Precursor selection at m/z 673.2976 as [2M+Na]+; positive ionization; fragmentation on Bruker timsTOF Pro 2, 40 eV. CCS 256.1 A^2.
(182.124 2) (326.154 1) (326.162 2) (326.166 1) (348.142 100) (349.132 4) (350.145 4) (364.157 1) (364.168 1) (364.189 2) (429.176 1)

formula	C17H19N5O2
precursor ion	C34H38N10NaO4+
fragments	348.142 C17H19N5NaO2+
